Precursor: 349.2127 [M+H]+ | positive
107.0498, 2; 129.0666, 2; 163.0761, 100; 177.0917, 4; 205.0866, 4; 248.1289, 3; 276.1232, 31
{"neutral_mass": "348.2049", "formula": "C19H28N2O4", "precursor_ion": "C19H29N2O4+", "fragments": "276.1232 C15H18NO4+, 205.0866 C12H13O3+, 177.0917 C11H13O2+, 163.0761 C10H11O2+", "rdbe": "7", "name": "N-[(tert-butylcarbamoyl)methyl]-2-[2-methoxy-4-(prop-1-en-1-yl)phenoxy]-N-methylacetamide", "smiles": "CC(C)(C)NC(=O)CN(C)C(=O)COc1ccc(C=CC)cc1OC", "instrument": "Bruker timsTOF Pro 2", "collision_energy": "20 eV", "ccs": "194.5"}
